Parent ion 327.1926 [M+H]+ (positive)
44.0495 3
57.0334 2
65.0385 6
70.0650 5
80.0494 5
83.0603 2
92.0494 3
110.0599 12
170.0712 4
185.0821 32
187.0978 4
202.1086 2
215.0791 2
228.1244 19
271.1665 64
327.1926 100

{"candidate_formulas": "C17H22N6O (-0.6 ppm), C14H23FN6O2 (-4.1 ppm), C14H28F2N2O2S (+4.2 ppm); 17 CHNOPSFCl formulas within 5 ppm", "formula": "C17H22N6O", "smiles": "CCC(=O)N1CCN(c2ccc(Nc3cccc(C)n3)nn2)CC1", "instrument": "Orbitrap ID-X, MSn scans merged into one pseudo-MS2", "collision_energy": "merged NCE 20/40/45/60"}
